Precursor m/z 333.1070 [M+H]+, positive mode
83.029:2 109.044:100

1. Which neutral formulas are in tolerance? C15H11F3N6 (0.0 ppm), C17H17FN2O2S (+0.7 ppm), C9H21FN4O4S2 (+2.7 ppm), C22H14F2O (-4.7 ppm); 38 CHNOPSFCl formulas within 5 ppm
2. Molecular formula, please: C17H17FN2O2S
3. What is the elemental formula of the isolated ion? C17H18FN2O2S+
4. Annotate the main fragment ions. 109.044 C7H6F+
5. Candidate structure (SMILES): CCCS(=O)(=O)c1nc2ccccc2n1Cc1ccccc1F
6. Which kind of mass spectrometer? Orbitrap ID-X
7. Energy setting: 60% (normalized)
